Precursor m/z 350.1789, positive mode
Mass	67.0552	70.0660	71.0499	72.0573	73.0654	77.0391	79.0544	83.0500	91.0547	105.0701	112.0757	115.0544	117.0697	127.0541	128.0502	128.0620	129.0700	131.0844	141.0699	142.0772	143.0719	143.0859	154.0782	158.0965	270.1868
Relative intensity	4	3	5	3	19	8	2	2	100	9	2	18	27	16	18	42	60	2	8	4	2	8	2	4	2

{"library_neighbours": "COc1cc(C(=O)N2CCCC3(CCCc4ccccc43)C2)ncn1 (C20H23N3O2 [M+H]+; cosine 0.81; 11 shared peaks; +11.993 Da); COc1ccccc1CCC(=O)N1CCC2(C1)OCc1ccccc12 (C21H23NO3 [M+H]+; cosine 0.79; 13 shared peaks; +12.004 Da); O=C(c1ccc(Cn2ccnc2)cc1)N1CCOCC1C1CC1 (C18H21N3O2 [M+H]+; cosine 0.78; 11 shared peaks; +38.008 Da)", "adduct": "[M+H]+", "formula": "C19H27NO3S", "fragments": "129.0700 C10H9+; 128.0620 C10H8+; 128.0502 C9H6N+; 127.0541 C10H7+; 117.0697 C9H9+; 115.0544 C9H7+; 91.0547 C7H7+; 73.0654 C4H9O+", "diagnostic_ions": "91.0547 = benzyl/tropylium, 77.0391 = phenyl", "smiles": "CC(C)(CS(C)(=O)=O)C(=O)N1CC(c2ccccc2)C2(CCC2)C1", "name": "3-methanesulfonyl-2,2-dimethyl-1-{8-phenyl-6-azaspiro[3.4]octan-6-yl}propan-1-one", "instrument": "Bruker timsTOF Pro 2", "collision_energy": "60 eV", "ccs": "183.1"}
